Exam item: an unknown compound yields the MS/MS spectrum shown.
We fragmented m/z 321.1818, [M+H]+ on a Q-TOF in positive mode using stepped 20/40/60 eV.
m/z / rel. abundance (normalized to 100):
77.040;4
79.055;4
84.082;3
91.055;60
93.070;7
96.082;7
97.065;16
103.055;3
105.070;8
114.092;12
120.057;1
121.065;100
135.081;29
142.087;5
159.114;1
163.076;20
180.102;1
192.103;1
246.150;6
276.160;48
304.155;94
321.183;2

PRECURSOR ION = C17H25N2O4+
FRAGMENTS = 304.155 C17H22NO4+, 121.065 C8H9O+, 91.055 C7H7+
DIAGNOSTIC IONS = 91.055 = benzyl/tropylium
FORMULA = C17H24N2O4
SMILES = COc1ccccc1CCC(=O)NCC1(C(N)=O)CCOCC1
